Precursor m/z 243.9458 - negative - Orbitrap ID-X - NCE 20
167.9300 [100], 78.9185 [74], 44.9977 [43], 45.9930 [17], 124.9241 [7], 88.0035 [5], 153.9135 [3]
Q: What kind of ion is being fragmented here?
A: [M+HCOO]-
Q: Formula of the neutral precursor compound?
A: C3H6BrNO4
Q: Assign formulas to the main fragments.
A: 167.9300 C2H3BrNO3-; 78.9185 Br-; 45.9930 NO2-
Q: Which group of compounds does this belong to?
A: Organic 1,3-dipolar compounds > Allyl-type 1,3-dipolar organic compounds > Organic nitro compounds
Q: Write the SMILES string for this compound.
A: O=[N+]([O-])C(Br)(CO)CO
Q: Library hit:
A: bronopol
